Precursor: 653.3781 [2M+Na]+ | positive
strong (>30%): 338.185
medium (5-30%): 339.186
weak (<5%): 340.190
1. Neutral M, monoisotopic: 315.1947
2. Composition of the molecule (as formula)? C18H25N3O2
3. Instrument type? Bruker timsTOF Pro 2
4. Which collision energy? 20 eV
5. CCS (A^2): 251.1
